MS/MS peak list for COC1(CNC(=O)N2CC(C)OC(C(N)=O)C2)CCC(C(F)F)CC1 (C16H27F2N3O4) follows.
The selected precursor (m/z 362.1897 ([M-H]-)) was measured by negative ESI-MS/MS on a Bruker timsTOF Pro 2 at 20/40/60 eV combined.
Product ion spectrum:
strong (>30%): 143.083
medium (5-30%): 72.009 86.024 125.072 146.030 236.083 275.158 362.187
CCS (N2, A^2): 183.2
